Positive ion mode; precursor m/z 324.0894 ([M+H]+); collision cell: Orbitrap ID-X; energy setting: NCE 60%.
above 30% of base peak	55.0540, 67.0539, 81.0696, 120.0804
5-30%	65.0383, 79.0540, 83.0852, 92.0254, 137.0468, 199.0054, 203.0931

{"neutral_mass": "323.0827", "fragments": "137.0468 C7H7NO2+, 81.0696 C6H9+, 79.0540 C6H7+, 67.0539 C5H7+, 55.0540 C4H7+", "formula": "C15H17NO5S", "smiles": "CS(=O)(=O)c1cc(NC(=O)CC2C=CCC2)cc(C(=O)O)c1"}
